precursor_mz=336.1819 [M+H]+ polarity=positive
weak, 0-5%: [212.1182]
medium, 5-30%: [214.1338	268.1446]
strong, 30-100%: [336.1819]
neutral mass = 335.1746
candidate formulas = C19H21N5O (0.0 ppm), C13H26ClF4N3 (-1.5 ppm), C8H24ClF2N9O (-4.2 ppm); 14 CHNOPSFCl formulas within 5 ppm
formula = C19H21N5O
fragments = 268.1446 C16H18N3O+, 214.1338 C13H16N3+
smiles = CC(C(=O)N1CCC(c2ccc3cccnc3n2)CC1)n1cccn1
name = 1-[4-(1,8-naphthyridin-2-yl)piperidin-1-yl]-2-(1H-pyrazol-1-yl)propan-1-one
instrument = Orbitrap ID-X
collision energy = NCE 20%
